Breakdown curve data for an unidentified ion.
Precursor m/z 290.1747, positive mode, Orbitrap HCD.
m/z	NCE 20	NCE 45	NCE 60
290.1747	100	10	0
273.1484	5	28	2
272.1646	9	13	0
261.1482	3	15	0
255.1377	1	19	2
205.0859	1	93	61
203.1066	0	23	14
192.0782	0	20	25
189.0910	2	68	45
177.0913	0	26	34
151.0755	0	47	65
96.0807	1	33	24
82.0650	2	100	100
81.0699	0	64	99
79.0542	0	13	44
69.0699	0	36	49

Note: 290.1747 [C17H24NO3+] is the top peak at low CE, replaced by 82.0650 [C5H8N+] once the energy is high.
ADDUCT: [M+H]+
FRAGMENTS: 273.1484 C17H21O3+; 272.1646 C17H22NO2+; 261.1482 C16H21O3+; 255.1377 C17H19O2+; 205.0859 C12H13O3+; 203.1066 C13H15O2+; 192.0782 C11H12O3+; 189.0910 C12H13O2+
FORMULA: C17H23NO3
CLASS: Indanones
SMILES: COc1cc2c(cc1OC)C(=O)C(CC1CCNCC1)C2
